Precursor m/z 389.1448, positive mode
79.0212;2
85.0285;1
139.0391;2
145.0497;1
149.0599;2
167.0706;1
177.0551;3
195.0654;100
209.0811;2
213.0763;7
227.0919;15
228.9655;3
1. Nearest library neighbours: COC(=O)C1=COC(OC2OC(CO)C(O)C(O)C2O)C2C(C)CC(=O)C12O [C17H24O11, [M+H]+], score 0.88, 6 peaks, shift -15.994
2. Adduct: [M+H]+
3. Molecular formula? C17H24O10
4. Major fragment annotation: 227.0919 C11H15O5+; 213.0763 C10H13O5+; 195.0654 C10H11O4+
5. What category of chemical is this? Terpene glycosides
6. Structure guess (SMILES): COC(=O)C1=COC(OC2OC(CO)C(O)C(O)C2O)C2C(C)CC(=O)C12
7. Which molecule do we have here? Verbenalin
8. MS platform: Orbitrap ID-X
9. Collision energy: NCE 20%
